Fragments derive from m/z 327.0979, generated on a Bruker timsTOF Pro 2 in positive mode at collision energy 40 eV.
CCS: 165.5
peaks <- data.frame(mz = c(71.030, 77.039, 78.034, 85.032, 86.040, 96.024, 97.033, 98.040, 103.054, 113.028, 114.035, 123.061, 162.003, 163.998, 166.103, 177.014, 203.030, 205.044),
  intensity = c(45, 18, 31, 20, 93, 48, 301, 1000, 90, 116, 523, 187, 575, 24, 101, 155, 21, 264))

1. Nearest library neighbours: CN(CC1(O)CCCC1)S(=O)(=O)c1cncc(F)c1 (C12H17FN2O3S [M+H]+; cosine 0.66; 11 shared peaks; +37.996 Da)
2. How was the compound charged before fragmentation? [M+H]+
3. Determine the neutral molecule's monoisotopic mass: 326.0901
4. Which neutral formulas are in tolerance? C18H18N2S2 (-1.6 ppm), C15H16F2N2O2S (+1.7 ppm), C15H19O6P (-4.0 ppm), C18H15FN2OS (+5.2 ppm), C13H15F5N2S (+9.2 ppm); 78 CHNOPSFCl formulas within 10 ppm
5. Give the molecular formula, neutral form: C15H16F2N2O2S
6. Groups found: sulfonamide, benzene ring, pyridine, aryl fluoride
7. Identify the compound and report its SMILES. CCN(C(C)c1ccc(F)cc1)S(=O)(=O)c1cncc(F)c1
